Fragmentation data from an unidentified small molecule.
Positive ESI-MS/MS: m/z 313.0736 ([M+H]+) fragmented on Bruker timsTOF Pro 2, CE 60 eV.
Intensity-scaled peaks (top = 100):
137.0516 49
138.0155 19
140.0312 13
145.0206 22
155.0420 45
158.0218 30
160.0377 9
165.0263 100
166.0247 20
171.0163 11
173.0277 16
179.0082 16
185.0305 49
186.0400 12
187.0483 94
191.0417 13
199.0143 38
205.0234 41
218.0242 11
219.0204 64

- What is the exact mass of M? 312.0657
- Elemental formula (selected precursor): C13H12F3N4S+
- Assign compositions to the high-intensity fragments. 219.0204 C8H6F3N2S+, 205.0234 C10H6FN2S+, 199.0143 C8H5F2N2S+, 187.0483 C8H6F3N2+, 165.0263 C8H3F2N2+
- So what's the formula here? C13H11F3N4S
- Count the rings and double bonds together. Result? 9
- Annotated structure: Cc1cc(C(F)(F)F)c(C#N)c(SCCn2cccn2)n1
